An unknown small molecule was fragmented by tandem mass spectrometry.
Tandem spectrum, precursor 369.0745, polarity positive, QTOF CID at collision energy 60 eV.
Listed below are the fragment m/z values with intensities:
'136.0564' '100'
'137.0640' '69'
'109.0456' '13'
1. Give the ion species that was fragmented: [M+H]+
2. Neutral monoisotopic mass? 368.0665
3. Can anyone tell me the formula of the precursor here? C16H18FN2O3S2+
4. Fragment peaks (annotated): 136.0564 C8H7FN+; 109.0456 C7H6F+
5. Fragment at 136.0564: C8H7FN+
6. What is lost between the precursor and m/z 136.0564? C8H11NO3S2
7. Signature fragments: 109.0456 = fluorobenzyl
8. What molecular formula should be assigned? C16H17FN2O3S2
9. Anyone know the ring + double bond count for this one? 9
10. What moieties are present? amide; aniline nitrogen; sulfonamide; benzene ring; thiophene; aryl fluoride
11. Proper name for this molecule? N-(2-{5-[(5-fluoro-2,3-dihydro-1H-indol-1-yl)sulfonyl]thiophen-2-yl}ethyl)acetamide
12. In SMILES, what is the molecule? c12ccc(F)cc1CCN2S(=O)(=O)c1ccc(CCNC(C)=O)s1
